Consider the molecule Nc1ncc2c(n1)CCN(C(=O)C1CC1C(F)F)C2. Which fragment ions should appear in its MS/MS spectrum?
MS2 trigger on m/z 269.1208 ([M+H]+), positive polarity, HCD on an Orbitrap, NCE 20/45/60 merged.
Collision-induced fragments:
# peak_mz,norm. int.,Ion
269.121,100,C12H15F2N4O+
122.071,60,C6H8N3+
134.071,31,C7H8N3+
151.098,27,C7H11N4+
81.044,19,
119.030,17,C5H5F2O+
91.035,16,C4H5F2+
71.029,13,C4H4F+
